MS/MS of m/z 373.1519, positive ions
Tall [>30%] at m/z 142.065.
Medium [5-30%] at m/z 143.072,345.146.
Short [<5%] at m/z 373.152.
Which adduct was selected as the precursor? [M+H]+. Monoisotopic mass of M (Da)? 372.1447. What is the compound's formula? C19H16N8O. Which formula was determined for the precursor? C19H17N8O+. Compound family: Organoheterocyclic compounds / Quinolines and derivatives. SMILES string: OCCn1cc(-c2cnc3nnn(Cc4ccc5ncccc5c4)c3n2)cn1. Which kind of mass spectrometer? Orbitrap ID-X. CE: NCE 15%.
